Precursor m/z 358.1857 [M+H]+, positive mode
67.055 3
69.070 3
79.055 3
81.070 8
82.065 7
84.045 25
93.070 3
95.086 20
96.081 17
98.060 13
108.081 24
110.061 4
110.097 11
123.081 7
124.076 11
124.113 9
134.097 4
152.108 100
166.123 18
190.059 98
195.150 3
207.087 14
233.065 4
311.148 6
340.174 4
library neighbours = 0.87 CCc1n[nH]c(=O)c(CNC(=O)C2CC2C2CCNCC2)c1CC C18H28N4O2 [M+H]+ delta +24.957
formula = C16H22F3N5O
fragments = 207.087 C7H10F3N4+; 190.059 C7H7F3N3+; 166.123 C10H16NO+; 152.108 C9H14NO+; 108.081 C7H10N+; 96.081 C6H10N+; 95.086 C7H11+; 84.045 C4H6NO+
smiles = O=C(NCCNc1nccc(C(F)(F)F)n1)C1CC1C1CCNCC1
instrument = Bruker timsTOF Pro 2
collision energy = 40 eV
ccs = 176.6
